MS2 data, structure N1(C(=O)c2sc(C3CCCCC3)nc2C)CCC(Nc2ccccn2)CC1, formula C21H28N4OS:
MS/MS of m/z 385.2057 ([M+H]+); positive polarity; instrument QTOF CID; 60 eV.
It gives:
| Ion m/z | Abund | annotation |
| --- | --- | --- |
| 70.996 | 8 |  |
| 83.087 | 6 | C6H11+ |
| 98.007 | 36 | C4H4NS+ |
| 126.002 | 10 | C5H4NOS+ |
| 136.113 | 4 |  |
| 147.105 | 3 | C10H13N+ |
| 180.085 | 100 | C10H14NS+ |
| 208.080 | 35 | C11H14NOS+ |
